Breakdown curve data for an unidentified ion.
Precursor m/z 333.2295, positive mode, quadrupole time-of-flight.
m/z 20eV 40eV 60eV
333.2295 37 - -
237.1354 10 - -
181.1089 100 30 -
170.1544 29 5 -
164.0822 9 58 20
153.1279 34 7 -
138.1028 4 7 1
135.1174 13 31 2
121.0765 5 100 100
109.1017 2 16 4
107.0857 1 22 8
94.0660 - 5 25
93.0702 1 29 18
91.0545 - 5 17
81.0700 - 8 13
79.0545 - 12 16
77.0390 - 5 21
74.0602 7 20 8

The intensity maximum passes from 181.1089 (C8H13N4O+) at low energy to 121.0765 (C7H9N2+) at high energy.
Adduct: [M+H]+
Formula: C18H28N4O2
Smiles: O=C(NC1CCc2[nH]ncc2C1)NC1CCOC2(CCCCC2)C1
Name: 1-{1-oxaspiro[5.5]undecan-4-yl}-3-(4,5,6,7-tetrahydro-1H-indazol-5-yl)urea
